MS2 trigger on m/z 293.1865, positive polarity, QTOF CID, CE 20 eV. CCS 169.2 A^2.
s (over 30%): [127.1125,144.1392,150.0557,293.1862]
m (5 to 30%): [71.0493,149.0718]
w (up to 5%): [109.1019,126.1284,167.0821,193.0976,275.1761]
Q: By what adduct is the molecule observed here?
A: [M+H]+
Q: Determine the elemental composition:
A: C16H24N2O3
Q: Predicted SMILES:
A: O=C(NC(C)CCC1CCCO1)c1c(C)cc(C)[nH]c1=O
